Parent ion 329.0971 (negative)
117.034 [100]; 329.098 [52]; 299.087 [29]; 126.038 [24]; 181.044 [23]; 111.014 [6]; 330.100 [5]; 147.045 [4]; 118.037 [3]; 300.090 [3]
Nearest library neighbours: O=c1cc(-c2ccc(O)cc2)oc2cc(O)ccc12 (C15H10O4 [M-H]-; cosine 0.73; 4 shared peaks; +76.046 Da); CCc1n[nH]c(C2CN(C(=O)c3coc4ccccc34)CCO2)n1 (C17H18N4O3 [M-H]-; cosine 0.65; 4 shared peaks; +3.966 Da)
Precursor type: [M-H]-
Top-ranked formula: C17H18N2O3S
Formula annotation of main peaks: 299.087 C16H15N2O2S-, 181.044 C8H9N2OS-, 147.045 C9H7O2-, 126.038 C6H8NS-, 117.034 C8H5O-, 111.014 C5H5NS-
Observed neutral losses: CH2O (formaldehyde) to 299.087
Detected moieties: amide; alcohol; benzene ring; furan; thiazole
Annotation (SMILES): CC(C)c1csc(CNC(=O)c2oc3ccccc3c2CO)n1
Instrument: Bruker timsTOF Pro 2
Energy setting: 20/40/60 eV combined
Collision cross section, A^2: 186.4
